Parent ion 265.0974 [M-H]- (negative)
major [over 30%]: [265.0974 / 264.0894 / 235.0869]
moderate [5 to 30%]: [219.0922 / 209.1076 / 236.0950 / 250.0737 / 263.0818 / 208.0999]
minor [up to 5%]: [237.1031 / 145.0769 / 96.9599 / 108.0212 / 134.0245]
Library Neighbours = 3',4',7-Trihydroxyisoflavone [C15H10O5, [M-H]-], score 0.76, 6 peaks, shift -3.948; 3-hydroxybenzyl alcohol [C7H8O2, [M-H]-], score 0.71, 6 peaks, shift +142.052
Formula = C16H14N2O2
Precursor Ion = C16H13N2O2-
Fragments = 235.0869 C15H11N2O-, 219.0922 C15H11N2-, 209.1076 C14H13N2-
Smiles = Cc1cc2ncc(-c3ccc(O)c(O)c3)nc2cc1C
Name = Tyrphostin AG1433
Instrument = Orbitrap ID-X
Collision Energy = NCE 60
